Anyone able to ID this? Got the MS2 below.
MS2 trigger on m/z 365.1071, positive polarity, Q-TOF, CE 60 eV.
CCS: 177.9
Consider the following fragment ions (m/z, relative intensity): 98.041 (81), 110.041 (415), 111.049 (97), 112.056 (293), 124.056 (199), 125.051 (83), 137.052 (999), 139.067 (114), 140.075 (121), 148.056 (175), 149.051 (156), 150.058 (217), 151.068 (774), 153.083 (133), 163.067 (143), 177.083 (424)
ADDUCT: [M+H]+
FORMULA: C18H18ClFN2O3
SMILES: O=C1CCN(CC(O)COc2ccccc2Cl)c2ccc(F)cc2N1
